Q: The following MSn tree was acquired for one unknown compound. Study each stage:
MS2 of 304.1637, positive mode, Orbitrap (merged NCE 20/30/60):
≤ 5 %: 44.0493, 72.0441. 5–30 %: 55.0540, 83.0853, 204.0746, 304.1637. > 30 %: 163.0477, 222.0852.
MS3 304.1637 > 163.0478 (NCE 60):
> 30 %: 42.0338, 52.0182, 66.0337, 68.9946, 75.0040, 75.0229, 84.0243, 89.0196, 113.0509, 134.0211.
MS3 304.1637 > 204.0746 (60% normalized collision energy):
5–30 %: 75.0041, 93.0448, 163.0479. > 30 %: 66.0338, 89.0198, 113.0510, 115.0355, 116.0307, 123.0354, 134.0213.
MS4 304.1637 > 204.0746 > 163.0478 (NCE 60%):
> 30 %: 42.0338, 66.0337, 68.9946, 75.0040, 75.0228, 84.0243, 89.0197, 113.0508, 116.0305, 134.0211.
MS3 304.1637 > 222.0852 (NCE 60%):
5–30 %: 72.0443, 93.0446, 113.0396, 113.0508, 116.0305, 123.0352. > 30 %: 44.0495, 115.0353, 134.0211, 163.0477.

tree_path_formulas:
C14H21F3N3O+ -(C8H15NO)-> C6H6F3N2+
C14H21F3N3O+ -(C6H12O)-> C8H9F3N3+ -(C2H3N)-> C6H6F3N2+
C14H21F3N3O+ -(C6H10)-> C8H11F3N3O+
{"adduct": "[M+H]+", "formula": "C14H20F3N3O", "smiles": "Cc1cc(C(F)(F)F)nn1CC(=O)N(C)C1CCCCC1"}
